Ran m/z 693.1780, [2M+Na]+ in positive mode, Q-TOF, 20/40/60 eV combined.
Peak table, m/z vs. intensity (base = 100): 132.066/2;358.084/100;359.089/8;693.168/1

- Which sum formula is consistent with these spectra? C15H17N3O4S
- Best-matching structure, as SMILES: CCn1cc(S(=O)(=O)N2CCc3cc(C(=O)O)ccc32)nc1C
